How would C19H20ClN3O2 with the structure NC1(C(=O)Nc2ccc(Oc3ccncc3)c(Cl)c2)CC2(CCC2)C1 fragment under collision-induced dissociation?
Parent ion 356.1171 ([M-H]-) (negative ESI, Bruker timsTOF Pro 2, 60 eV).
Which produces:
```
	94.0292 : 3 (C5H4NO-)
	140.9990 : 100
	167.9859 : 12 (C7H3ClNO2-)
	219.0328 : 8 (C11H8ClN2O-)
```
